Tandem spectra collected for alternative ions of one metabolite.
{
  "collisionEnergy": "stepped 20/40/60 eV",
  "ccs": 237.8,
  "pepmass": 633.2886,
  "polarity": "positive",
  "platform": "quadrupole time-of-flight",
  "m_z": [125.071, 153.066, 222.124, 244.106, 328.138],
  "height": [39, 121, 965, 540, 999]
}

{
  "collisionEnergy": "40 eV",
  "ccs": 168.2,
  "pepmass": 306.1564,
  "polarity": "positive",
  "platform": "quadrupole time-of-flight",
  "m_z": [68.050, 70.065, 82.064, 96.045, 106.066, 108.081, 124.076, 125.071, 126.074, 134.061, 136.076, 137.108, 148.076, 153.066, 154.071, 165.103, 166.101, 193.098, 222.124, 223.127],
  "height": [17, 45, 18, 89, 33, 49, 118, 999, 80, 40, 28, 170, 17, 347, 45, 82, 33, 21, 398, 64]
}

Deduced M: 305.1497 from 633.2886 as [2M+Na]+; 305.1491 from 306.1564 as [M+H]+.
Molecular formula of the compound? C14H19N5O3. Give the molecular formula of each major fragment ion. from the [M+H]+ precursor, 222.124 C11H16N3O2+, 153.066 C7H9N2O2+, 125.071 C6H9N2O+, 124.076 C7H10NO+, 96.045 C5H6NO+. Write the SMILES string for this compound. Cc1nc(C2CCCN2Cc2cc(=O)n(C)c(=O)n2C)no1.
